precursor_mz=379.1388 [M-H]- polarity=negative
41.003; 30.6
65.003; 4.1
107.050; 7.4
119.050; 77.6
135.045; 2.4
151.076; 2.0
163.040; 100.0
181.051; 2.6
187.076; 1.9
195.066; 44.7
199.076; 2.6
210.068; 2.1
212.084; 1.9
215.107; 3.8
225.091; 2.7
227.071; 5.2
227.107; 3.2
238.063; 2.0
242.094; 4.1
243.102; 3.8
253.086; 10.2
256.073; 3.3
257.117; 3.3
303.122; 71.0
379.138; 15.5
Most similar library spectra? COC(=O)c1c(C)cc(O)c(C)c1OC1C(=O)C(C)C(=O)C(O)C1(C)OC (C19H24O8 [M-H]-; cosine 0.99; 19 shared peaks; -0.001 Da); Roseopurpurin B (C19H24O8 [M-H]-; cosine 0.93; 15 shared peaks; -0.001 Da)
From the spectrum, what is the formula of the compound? C19H24O8
What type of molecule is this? Benzenoids > Benzene and substituted derivatives > Benzoic acids and derivatives
Please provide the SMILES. COC(=O)c1c(C)cc(OC2=C(C)C(=O)C(O)C(C)(OC)C2O)c(C)c1O
Which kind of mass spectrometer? Orbitrap ID-X, MSn scans merged into one pseudo-MS2
Which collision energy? merged NCE 20/30/40/60
